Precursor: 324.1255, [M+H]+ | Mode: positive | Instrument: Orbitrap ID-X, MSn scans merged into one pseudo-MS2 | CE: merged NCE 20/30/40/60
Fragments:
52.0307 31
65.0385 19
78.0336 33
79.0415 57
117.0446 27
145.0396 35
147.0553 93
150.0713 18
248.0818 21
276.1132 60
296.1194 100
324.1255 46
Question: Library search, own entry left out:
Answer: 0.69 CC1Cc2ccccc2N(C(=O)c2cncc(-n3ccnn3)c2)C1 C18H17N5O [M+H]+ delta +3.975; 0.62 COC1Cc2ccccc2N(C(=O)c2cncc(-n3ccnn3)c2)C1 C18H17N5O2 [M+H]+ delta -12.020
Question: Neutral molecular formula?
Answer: C17H14FN5O
Question: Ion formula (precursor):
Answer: C17H15FN5O+
Question: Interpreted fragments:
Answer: 150.0713 C9H9FN+; 147.0553 C8H7N2O+; 145.0396 C8H5N2O+; 117.0446 C7H5N2+; 78.0336 C5H4N+
Question: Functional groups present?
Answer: amide, benzene ring, pyridine, aryl fluoride
Question: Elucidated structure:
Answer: c1ncc(C(=O)N2CCCc3ccc(F)cc32)cc1-n1ccnn1
